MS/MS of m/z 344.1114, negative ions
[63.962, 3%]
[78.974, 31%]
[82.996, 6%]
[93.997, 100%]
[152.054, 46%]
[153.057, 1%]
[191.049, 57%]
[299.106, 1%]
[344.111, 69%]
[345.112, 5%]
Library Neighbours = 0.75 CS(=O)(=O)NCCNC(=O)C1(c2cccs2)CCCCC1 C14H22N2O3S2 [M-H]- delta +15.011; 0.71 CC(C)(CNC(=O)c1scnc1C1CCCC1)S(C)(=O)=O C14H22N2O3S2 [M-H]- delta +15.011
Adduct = [M-H]-
Neutral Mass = 345.1181
Formula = C14H23N3O3S2
Groups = sulfonamide, urea, pyrrolidine, thiophene
Name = N-(2-methanesulfonamido-2-methylpropyl)-2-(thiophen-2-yl)pyrrolidine-1-carboxamide
Smiles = CC(C)(CNC(=O)N1CCCC1c1cccs1)NS(C)(=O)=O
Instrument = Bruker timsTOF Pro 2
Collision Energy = 20/40/60 eV combined
Ccs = 179.4
